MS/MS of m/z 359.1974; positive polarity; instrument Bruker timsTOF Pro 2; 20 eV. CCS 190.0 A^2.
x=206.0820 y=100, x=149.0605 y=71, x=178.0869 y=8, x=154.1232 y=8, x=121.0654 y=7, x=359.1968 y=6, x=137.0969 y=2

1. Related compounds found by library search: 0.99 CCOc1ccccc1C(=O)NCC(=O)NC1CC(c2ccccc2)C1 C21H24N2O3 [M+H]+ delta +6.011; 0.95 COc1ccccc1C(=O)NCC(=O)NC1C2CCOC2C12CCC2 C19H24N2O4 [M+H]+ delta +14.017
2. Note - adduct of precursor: [M+H]+
3. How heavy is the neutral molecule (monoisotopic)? 358.1893
4. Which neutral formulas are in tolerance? C20H26N2O4 (+2.4 ppm), C11H31N6O3PS (-4.1 ppm), C15H24F2N6O2 (-7.7 ppm); 54 CHNOPSFCl formulas within 10 ppm
5. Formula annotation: C20H26N2O4
6. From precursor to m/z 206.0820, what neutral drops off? C9H15NO
7. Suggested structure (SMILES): CCOc1ccccc1C(=O)NCC(=O)NC1C2CCOC2C12CCC2
